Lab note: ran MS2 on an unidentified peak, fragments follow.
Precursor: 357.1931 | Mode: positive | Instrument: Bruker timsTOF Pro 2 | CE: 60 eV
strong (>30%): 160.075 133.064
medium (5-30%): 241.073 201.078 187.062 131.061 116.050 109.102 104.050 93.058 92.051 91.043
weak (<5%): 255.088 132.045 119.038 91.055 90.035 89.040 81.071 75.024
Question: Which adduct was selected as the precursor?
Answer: [M+H]+
Question: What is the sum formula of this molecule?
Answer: C19H24N4O3
Question: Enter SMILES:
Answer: CC(CC(=O)O)(C(=O)Nc1cccc(-n2ccnn2)c1)C1CCCCC1
